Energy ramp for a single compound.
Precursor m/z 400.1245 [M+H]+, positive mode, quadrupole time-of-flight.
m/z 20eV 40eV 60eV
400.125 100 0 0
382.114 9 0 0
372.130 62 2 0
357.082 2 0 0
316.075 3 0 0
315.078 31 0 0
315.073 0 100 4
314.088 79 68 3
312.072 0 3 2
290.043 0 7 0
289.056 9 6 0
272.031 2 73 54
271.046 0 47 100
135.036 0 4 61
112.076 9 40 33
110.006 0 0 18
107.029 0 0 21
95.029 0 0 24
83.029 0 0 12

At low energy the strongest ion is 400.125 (C19H19FN5O2S+), but at high energy 271.046 (C13H8FN4S+) outgrows it.
Fragments	372.130 C18H19FN5OS+, 315.073 C15H12FN4OS+, 314.088 C15H13FN5S+, 272.031 C13H7FN3OS+, 271.046 C13H8FN4S+, 112.076 C6H10NO+, 95.029 C6H4F+
Formula	C19H18FN5O2S
Smiles	CC1(C)C(=O)NCCN1C(=O)c1nc(-c2cccs2)n(-c2ccc(F)cc2)n1
